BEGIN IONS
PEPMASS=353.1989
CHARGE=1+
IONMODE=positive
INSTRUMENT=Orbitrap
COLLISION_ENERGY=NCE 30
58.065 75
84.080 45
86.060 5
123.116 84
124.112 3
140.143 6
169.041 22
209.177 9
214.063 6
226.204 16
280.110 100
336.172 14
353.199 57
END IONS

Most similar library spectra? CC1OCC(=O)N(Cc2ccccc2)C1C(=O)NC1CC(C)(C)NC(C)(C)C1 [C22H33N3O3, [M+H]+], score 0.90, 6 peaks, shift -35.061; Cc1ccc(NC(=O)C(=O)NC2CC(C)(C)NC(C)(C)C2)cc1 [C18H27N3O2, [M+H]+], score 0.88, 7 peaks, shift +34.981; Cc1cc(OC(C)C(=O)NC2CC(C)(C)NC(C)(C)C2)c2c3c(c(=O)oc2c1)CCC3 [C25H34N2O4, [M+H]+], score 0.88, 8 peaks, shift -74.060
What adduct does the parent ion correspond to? [M+H]+
Formula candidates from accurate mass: C10H25FN10OS (-0.4 ppm), C19H29ClN2O2 (-0.4 ppm), C14H26F2N4O4 (-1.7 ppm), C14H30Cl2N6 (+2.1 ppm), C12H29ClN8S (-2.3 ppm); 17 CHNOPSFCl formulas within 5 ppm
Which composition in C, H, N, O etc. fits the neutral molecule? C19H29ClN2O2
Which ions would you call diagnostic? 84.080 = tetrahydropyridinium (piperidine type)
Deduced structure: CC1(C)CC(NC(=O)C(C)(C)Oc2ccc(Cl)cc2)CC(C)(C)N1
